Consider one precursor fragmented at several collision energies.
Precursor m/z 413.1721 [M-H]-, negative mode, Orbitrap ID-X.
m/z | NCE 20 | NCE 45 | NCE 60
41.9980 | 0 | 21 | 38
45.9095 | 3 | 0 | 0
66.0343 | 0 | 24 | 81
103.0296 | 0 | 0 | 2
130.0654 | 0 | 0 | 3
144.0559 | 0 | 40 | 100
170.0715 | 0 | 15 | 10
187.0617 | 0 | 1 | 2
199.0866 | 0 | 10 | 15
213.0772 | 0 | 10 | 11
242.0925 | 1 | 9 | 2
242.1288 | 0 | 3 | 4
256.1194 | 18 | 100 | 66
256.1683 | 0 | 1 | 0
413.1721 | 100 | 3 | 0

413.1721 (C23H21N6O2-) dominates at low energy and 144.0559 (C8H6N3-) at high energy.
Fragments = 256.1194 C13H14N5O-; 213.0772 C11H9N4O-; 199.0866 C12H11N2O-; 144.0559 C8H6N3-; 66.0343 C4H4N-; 41.9980 CNO-
Formula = C23H22N6O2
Smiles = O=C(Cc1c[nH]c2ccccc12)N1CCN(C(=O)c2cc(-c3ccncc3)n[nH]2)CC1
Name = 2-(1H-INDOL-3-YL)-1-{4-[5-(PYRIDIN-4-YL)-1H-PYRAZOLE-3-CARBONYL]PIPERAZIN-1-YL}ETHAN-1-ONE
